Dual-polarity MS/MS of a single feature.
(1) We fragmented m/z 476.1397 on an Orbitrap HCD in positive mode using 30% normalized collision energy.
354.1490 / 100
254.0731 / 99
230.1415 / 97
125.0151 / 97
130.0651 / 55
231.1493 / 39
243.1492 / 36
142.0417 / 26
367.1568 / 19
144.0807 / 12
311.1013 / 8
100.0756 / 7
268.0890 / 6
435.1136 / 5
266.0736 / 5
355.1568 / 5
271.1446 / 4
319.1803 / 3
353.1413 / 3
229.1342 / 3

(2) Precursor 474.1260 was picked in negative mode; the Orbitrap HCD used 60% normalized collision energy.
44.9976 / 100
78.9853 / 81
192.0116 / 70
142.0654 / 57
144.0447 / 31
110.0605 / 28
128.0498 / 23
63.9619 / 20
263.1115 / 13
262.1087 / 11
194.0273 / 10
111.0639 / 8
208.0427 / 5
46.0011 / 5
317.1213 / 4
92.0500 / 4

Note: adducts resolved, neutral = 475.1324 from 476.1397 as [M+H]+, 475.1333 from 474.1260 as [M-H]-.
What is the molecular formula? C23H26ClN3O4S
Annotate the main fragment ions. from the [M-H]- precursor, 194.0273 C9H8NO2S-; 192.0116 C9H6NO2S-; 78.9853 CH3O2S-; 63.9619 O2S-
Structure, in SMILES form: CCN(CC)C(=O)Cn1cc(S(=O)(=O)CC(=O)NCc2ccccc2Cl)c2ccccc21
